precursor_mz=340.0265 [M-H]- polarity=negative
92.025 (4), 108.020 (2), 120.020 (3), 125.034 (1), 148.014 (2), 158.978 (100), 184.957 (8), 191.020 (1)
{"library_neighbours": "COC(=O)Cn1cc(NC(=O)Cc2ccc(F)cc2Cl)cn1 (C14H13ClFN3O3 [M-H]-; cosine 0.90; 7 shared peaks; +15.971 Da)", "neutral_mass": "341.0334", "candidate_formulas": "C14H13Cl2N3O3 (+1.1 ppm), C9H15N3O7S2 (-4.0 ppm), C9H11Cl2F2N7O (-9.5 ppm); 113 CHNOPSFCl formulas within 10 ppm", "formula": "C14H13Cl2N3O3", "fragments": "184.957 C8H3Cl2O-; 158.978 C7H5Cl2-; 92.025 C4H2N3-", "groups": "ester; amide; methoxy; benzene ring; pyrazole; aryl chloride", "smiles": "COC(=O)Cn1cc(NC(=O)Cc2cccc(Cl)c2Cl)cn1", "instrument": "Bruker timsTOF Pro 2", "collision_energy": "40 eV", "ccs": "182.5"}
